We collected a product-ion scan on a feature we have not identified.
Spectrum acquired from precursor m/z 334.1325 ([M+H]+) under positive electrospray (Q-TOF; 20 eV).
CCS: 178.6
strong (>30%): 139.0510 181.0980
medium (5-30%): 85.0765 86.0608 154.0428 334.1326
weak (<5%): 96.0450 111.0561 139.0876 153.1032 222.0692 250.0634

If [M+H]+ is correct, the neutral compound is 334.1325 - 1.0073 = 333.1252 Da.
Only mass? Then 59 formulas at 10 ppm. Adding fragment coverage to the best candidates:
C15H19N5O2S -2.2 ppm, 99%
C17H20ClN3O2 +2.5 ppm, 99%
C10H17ClFN9O +7.1 ppm, 100%
The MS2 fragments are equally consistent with C17H20ClN3O2 and with C10H17ClFN9O; C17H20ClN3O2 is the formula (+2.5 ppm, RDBE 9).
Peak-by-peak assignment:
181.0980 C9H13N2O2+, loss of C8H8ClN
154.0428 C8H9ClN+, loss of C9H12N2O2
139.0510 C6H7N2O2+, loss of C11H14ClN
86.0608 C4H8NO+, loss of C13H13ClN2O
85.0765 C4H9N2+, loss of C13H12ClNO2
Pieces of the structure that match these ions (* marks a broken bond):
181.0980 *C(=O)CCCc1nc(CCC)no1
154.0428 *N1CCc2ccc(Cl)cc21
139.0510 *C(=O)CCCc1nc(*)no1
The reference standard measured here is 1-(6-chloro-2,3-dihydro-1H-indol-1-yl)-4-(3-propyl-1,2,4-oxadiazol-5-yl)butan-1-one, C17H20ClN3O2, CCCc1noc(CCCC(=O)N2CCc3ccc(Cl)cc32)n1.
